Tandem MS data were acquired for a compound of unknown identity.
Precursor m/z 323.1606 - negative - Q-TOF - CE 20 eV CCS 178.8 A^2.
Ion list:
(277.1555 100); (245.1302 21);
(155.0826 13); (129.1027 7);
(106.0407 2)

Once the [M+HCOO]- adduct is accounted for, M = 323.1606 - 44.9982 = 278.1624 Da.
Entry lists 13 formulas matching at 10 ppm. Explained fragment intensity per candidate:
C15H22N2O3 -2.3 ppm, 100%
C13H21F3N2O +6.5 ppm, 100%
C11H18N8O +7.3 ppm, 100%
Fragment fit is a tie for C15H22N2O3 and C11H18N8O. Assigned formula C15H22N2O3 (-2.3 ppm, RDBE 6).
With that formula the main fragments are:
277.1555 C15H21N2O3-, loss of formic acid from the adduct (CH2O2)
245.1302 C14H17N2O2-, loss of C2H6O3
155.0826 C7H11N2O2-, loss of C9H12O3
129.1027 C6H13N2O-, loss of C10H10O4
Portions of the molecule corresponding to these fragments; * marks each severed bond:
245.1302 *c1ccccc1CC(=O)NCCNC(=O)C(C)C
155.0826 *C(=O)NCCNC(=O)C(C)C
129.1027 *NCCNC(=O)C(C)C
ID: c1cccc(CC(=O)NCCNC(=O)C(C)C)c1OC  FORMULA: C15H22N2O3
